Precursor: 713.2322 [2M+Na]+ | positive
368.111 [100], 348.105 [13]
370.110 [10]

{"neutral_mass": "345.1210", "formula": "C16H21F2NO3S", "instrument": "Bruker timsTOF Pro 2", "collision_energy": "60 eV", "ccs": "253.0"}
